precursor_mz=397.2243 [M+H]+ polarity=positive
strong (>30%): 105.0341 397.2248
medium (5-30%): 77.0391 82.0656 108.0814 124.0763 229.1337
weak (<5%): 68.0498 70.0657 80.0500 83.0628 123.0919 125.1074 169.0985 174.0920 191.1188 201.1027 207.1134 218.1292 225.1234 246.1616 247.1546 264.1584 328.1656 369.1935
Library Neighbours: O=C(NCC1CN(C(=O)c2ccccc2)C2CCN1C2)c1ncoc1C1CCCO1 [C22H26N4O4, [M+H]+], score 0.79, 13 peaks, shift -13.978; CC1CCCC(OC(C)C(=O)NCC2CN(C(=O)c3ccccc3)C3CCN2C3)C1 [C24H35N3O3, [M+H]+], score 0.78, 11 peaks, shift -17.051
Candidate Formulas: C22H28N4O3 (+2.2 ppm), C21H33ClN2O3 (-2.4 ppm), C20H30F2N4S (+2.8 ppm), C18H36O7S (-2.9 ppm), C16H29N8O2P (+4.8 ppm); 63 CHNOPSFCl formulas within 10 ppm
Formula: C22H28N4O3
Precursor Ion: C22H29N4O3+
Fragments: 229.1337 C14H17N2O+; 191.1188 C11H15N2O+; 124.0763 C7H10NO+; 108.0814 C7H10N+; 105.0341 C7H5O+; 82.0656 C5H8N+; 77.0391 C6H5+; 70.0657 C4H8N+
Smiles: Cc1noc(C)c1C(C)C(=O)NCC1CN(C(=O)c2ccccc2)C2CCN1C2
Instrument: Bruker timsTOF Pro 2
Collision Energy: stepped 20/40/60 eV
Ccs: 204.1
